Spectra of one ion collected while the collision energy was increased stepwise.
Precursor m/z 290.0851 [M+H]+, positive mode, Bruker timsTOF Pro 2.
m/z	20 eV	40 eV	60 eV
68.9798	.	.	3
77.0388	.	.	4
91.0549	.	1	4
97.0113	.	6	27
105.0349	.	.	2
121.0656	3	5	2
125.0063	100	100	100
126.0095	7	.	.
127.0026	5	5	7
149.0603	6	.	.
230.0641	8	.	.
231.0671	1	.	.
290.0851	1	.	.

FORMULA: C15H15NO3S
SMILES: COC(=O)C(NC(=O)c1ccc(C)s1)c1ccccc1
